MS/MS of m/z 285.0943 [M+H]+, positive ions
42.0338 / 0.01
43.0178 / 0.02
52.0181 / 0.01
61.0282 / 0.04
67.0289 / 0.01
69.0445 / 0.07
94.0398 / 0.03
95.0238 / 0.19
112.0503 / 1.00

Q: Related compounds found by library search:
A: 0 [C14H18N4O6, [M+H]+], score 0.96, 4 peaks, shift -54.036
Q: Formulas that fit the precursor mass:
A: C9H12N6O5 (+0.4 ppm), C11H15F3O5 (-0.5 ppm), C8H18FN4O2PS (-0.7 ppm), C14H14F2O4 (+3.5 ppm), C10H8N10O (-4.3 ppm); 18 CHNOPSFCl formulas within 5 ppm
Q: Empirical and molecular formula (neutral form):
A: C9H12N6O5
Q: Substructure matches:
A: alcohol; pyrimidine
Q: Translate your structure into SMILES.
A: c1(N)ccn(C2OC(CO)(N=[N+]=[N-])C(O)C2O)c(=O)n1
Q: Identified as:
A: 4'-Azidocytidine
Q: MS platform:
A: Orbitrap ID-X
Q: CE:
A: NCE 60
